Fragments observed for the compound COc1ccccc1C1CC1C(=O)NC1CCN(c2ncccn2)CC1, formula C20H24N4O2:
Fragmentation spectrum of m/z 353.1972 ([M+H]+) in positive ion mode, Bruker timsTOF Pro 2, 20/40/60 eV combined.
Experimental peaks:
91.0548 [236] C7H7+
131.0496 [222] C9H7O+
147.0810 [387] C10H11O+
160.0524 [968] C8H6N3O+
162.1031 [424] C9H12N3+
175.0758 [999] C11H11O2+
179.1296 [243] C9H15N4+
353.1979 [555] C20H25N4O2+
Collision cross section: 183.3
